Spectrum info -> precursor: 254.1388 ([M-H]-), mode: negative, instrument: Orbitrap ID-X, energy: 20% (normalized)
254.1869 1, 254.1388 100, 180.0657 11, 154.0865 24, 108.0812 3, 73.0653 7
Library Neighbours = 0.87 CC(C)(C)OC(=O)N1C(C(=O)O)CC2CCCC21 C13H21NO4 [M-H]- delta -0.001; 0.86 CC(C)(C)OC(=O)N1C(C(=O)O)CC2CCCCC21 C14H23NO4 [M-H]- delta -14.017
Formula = C13H21NO4
Fragments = 180.0657 C9H10NO3-; 154.0865 C8H12NO2-; 108.0812 C7H10N-; 73.0653 C4H9O-
Rdbe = 4
Smiles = C1(C)(C)C2CN(C(=O)OC(C)(C)C)C(C(=O)O)C21
